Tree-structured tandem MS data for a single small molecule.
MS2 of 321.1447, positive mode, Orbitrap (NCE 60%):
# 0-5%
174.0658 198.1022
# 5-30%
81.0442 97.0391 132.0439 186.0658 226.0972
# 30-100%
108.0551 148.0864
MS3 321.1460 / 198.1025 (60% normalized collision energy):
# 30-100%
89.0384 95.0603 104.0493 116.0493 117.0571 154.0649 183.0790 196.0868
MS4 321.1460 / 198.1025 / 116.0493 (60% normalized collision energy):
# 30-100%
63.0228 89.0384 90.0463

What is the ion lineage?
C17H17N6O+, minus C5H5N3O gives C12H12N3+
Which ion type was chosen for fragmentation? [M+H]+. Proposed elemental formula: C17H16N6O. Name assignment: 6-(pyridin-4-yl)-2-{[1-(pyrimidin-2-yl)azetidin-3-yl]methyl}-2,3-dihydropyridazin-3-one. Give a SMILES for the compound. O=c1ccc(-c2ccncc2)nn1CC1CN(c2ncccn2)C1.
